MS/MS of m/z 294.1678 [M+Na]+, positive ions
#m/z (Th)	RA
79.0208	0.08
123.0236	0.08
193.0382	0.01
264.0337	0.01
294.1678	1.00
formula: C14H25NO4
groups: ester, amide, piperidine
smiles: CCOC(=O)C1CCN(C(=O)COC(C)CC)CC1
name: Ethyl 1-(2-butan-2-yloxyacetyl)piperidine-4-carboxylate
instrument: Orbitrap ID-X
collision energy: NCE 20
